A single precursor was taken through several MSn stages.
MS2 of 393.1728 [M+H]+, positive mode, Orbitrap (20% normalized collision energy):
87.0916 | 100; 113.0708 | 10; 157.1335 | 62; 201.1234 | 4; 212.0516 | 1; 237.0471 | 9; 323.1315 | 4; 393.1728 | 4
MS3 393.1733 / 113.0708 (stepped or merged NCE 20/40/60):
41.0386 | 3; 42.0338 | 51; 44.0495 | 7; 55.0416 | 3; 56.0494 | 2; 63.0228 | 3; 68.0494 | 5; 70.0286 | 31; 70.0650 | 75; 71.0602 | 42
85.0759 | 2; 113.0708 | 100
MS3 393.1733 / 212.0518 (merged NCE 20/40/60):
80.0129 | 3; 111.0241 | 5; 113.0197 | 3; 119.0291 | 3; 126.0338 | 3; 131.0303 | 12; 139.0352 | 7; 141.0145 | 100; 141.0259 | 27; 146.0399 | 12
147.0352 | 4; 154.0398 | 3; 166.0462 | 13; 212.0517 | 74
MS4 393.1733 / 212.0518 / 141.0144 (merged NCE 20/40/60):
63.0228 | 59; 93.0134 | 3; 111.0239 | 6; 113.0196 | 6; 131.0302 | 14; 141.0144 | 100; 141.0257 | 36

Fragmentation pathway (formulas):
C19H23F2N4O3+, minus C14H14F2N2O2 gives C5H9N2O+
{"formula": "C19H22F2N4O3", "smiles": "CC(C)C(=O)N1CCN(C(=O)NCc2cc(-c3ccc(F)cc3F)on2)CC1"}
